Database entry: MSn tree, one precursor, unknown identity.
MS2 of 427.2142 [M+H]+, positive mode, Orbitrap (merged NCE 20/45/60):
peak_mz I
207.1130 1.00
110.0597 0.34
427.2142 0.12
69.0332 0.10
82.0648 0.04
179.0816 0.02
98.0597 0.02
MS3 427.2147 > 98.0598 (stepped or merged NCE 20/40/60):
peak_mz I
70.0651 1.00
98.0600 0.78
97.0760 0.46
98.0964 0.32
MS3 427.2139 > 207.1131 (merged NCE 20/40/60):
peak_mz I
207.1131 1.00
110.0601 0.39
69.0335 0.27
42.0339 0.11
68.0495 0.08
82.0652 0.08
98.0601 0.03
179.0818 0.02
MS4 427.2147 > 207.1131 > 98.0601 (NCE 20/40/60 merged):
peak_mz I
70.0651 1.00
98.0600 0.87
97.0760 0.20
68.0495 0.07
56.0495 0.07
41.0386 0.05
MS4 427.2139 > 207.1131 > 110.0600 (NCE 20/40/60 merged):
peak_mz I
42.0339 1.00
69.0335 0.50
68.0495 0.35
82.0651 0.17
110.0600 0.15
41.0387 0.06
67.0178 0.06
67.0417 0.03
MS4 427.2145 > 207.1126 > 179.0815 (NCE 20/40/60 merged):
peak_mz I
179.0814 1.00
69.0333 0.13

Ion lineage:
C23H28FN4O3+ -(C12H13FN2O)-> C11H15N2O2+ -(C2H4)-> C9H11N2O2+
{"formula": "C23H27FN4O3", "name": "Paliperidone", "smiles": "Cc1nc2n(c(=O)c1CCN1CCC(c3noc4cc(F)ccc34)CC1)CCCC2O"}
